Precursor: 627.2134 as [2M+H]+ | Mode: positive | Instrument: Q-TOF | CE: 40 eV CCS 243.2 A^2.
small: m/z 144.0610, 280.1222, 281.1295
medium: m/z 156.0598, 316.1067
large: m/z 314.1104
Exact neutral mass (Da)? 313.1031. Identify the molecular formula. C12H19N5OS2. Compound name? 5-{[(5-tert-butyl-1,3,4-oxadiazol-2-yl)methyl]sulfanyl}-N-(propan-2-yl)-1,3,4-thiadiazol-2-amine. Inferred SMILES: CC(C)Nc1nnc(SCc2nnc(C(C)(C)C)o2)s1.
